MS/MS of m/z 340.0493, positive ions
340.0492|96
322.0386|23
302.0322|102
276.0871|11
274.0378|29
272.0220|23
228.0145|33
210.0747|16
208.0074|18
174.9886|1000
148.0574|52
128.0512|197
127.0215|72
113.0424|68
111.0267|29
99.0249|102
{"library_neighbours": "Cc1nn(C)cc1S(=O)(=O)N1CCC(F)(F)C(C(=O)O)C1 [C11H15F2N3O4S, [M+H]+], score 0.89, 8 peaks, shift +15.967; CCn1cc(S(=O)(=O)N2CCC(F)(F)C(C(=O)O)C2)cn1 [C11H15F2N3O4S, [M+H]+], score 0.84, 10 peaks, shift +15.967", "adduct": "[M+H]+", "neutral_mass": "339.0411", "candidate_formulas": "C12H15F2NO4S2 (+2.9 ppm), C8H15F2NO9S (-4.5 ppm), C12H19Cl2N3S2 (+6.7 ppm), C21H10NO2P (-8.5 ppm), C16H7F2N5S (+8.9 ppm); 108 CHNOPSFCl formulas within 10 ppm", "formula": "C12H15F2NO4S2", "smiles": "Cc1cc(C)c(S(=O)(=O)N2CCC(F)(F)C(C(=O)O)C2)s1", "instrument": "Bruker timsTOF Pro 2", "collision_energy": "20 eV"}
